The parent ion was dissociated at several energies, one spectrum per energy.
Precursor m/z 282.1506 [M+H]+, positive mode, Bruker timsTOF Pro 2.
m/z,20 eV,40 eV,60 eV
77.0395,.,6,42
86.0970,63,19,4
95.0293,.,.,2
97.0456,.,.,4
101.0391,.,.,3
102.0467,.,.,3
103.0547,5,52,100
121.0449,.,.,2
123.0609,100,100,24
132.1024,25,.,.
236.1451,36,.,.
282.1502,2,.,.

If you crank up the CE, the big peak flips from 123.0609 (C8H8F+) to 103.0547 (C8H7+).
{"fragments": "236.1451 C14H19FNO+, 132.1024 C6H14NO2+, 123.0609 C8H8F+, 103.0547 C8H7+, 86.0970 C5H12N+", "formula": "C15H20FNO3", "smiles": "CCC(C)C(NC(=O)C(C)c1ccccc1F)C(=O)O", "name": "(2S,3S)-2-[2-(2-fluorophenyl)propanamido]-3-methylpentanoic acid"}
